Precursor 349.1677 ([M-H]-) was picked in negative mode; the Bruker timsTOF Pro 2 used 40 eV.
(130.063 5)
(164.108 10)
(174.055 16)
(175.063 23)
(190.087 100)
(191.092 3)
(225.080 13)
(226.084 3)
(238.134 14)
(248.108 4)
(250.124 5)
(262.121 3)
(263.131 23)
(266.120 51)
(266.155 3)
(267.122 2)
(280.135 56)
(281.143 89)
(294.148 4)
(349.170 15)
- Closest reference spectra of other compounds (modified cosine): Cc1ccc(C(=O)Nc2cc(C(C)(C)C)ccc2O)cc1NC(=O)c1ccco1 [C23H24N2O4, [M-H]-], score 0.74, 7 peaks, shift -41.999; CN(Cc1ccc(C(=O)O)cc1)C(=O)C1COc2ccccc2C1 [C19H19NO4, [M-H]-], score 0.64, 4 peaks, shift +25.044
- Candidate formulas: C11H24FN8O2P (+1.7 ppm), C20H22N4O2 (+2.0 ppm), C10H23FN10OS (-3.2 ppm); 47 CHNOPSFCl formulas within 10 ppm
- What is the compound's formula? C20H22N4O2
- Write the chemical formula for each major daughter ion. 280.135 C18H18NO2-; 266.120 C17H16NO2-; 262.121 C18H16NO-; 250.124 C17H16NO-; 248.108 C17H14NO-; 190.087 C11H12NO2-; 174.055 C10H8NO2-; 164.108 C10H14NO-
- Compound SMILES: CC(C)(C)c1ccc(O)c(NC(=O)c2cccc(Cn3ccnn3)c2)c1
- Substance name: N-(5-tert-butyl-2-hydroxyphenyl)-3-[(1H-1,2,3-triazol-1-yl)methyl]benzamide
